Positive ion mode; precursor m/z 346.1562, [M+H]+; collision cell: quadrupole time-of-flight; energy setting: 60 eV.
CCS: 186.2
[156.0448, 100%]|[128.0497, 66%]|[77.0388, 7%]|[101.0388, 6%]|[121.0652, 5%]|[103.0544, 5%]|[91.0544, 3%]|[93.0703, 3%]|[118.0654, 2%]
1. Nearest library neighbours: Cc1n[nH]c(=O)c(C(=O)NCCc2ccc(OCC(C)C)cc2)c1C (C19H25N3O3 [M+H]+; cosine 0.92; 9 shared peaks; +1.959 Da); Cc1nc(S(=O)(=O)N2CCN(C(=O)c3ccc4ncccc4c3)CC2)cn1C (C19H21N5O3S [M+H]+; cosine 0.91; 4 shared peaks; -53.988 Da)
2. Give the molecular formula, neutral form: C21H19N3O2
3. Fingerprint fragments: 91.0544 = benzyl/tropylium, 77.0388 = phenyl
4. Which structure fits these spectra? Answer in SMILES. O=C(NCC(=O)N1CCCc2ccccc21)c1cccc2cccnc12
5. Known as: N-[2-oxo-2-(1,2,3,4-tetrahydroquinolin-1-yl)ethyl]quinoline-8-carboxamide
